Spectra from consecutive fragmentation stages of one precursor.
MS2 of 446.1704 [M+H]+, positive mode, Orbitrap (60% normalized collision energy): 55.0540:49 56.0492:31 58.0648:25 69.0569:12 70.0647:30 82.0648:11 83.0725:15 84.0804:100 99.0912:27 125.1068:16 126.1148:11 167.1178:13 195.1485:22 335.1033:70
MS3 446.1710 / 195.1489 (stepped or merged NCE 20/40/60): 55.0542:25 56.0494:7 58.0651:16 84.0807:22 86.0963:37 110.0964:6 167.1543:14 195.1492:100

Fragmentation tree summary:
C20H27F3N3O3S+, minus C9H8F3NO2S gives C11H19N2O+
{"formula": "C20H26F3N3O3S", "smiles": "C1CN(C2CCN(CC3CC3)C2=O)CCCN1S(=O)(=O)c1ccccc1C(F)(F)F"}
